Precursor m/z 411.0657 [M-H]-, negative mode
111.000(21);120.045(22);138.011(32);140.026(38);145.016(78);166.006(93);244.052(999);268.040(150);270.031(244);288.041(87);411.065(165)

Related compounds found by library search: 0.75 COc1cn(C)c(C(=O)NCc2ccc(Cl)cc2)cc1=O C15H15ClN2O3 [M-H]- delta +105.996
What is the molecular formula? C22H18Cl2N2O2
Precursor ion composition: C22H17Cl2N2O2-
Precursor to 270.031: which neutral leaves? C7H8ClN
Sum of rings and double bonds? 14
In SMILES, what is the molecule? O=C(NCc1ccc(Cl)cc1)c1ccccc1C(=O)NCc1ccc(Cl)cc1
Instrument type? Orbitrap ID-X, MSn scans merged into one pseudo-MS2
Collision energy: stepped or merged NCE 20/30/40/60
